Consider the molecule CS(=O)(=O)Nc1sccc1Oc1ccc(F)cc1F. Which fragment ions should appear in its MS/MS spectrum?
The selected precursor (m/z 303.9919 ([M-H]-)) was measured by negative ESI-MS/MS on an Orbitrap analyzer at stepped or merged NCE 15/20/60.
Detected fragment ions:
strong (>30%): 63.962 78.985 206.007 303.990
medium (5-30%): 84.975 204.999 220.022
weak (<5%): 93.975 111.985 160.019 178.012 283.985
